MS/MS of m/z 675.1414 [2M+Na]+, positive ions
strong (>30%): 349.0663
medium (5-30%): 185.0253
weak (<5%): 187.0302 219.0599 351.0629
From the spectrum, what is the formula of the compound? C14H18N2O3S2
What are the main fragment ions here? 185.0253 C6H10NaO3S+
Name: N-(1,3-benzothiazol-2-yl)-N-methyl-2-(propane-1-sulfonyl)propanamide
Structure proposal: c1(N(C)C(=O)C(C)S(=O)(=O)CCC)nc2ccccc2s1
MS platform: Bruker timsTOF Pro 2
Collision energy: stepped 20/40/60 eV
Collision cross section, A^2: 259.8
